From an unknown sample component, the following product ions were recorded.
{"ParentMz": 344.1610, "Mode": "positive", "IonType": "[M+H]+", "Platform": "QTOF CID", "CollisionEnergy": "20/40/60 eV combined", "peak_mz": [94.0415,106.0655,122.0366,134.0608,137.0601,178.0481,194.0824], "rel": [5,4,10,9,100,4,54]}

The [M+H]+ assignment implies a neutral mass of 344.1610 - 1.0073 = 343.1537 Da.
Candidate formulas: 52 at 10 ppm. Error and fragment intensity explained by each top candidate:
C11H21N9O2S -0.5 ppm, 100%
C18H21N3O4 +1.5 ppm, 98%
C15H22FN3O5 -1.8 ppm, 100%
C12H22N7O3P +4.5 ppm, 100%
C16H18FN7O -5.7 ppm, 100%
Fragment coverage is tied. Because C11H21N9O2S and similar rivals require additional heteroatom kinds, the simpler C18H21N3O4 is chosen (+1.5 ppm; RDBE 10).
Interpreting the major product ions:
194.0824 C10H12NO3+, loss of C8H10N2O
137.0601 C8H9O2+, loss of C10H13N3O2
134.0608 C8H8NO+, loss of C10H14N2O3
106.0655 C7H8N+, loss of C11H14N2O4
Q: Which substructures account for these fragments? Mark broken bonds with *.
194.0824 *Cc1ccc(OCC(N)=O)c(OC)c1
134.0608 *C(=O)c1cccn1C1CC1
106.0655 *c1cccn1C1CC1
Note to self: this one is COc1cc(CNC(=O)c2cccn2C2CC2)ccc1OCC(N)=O, C18H21N3O4.
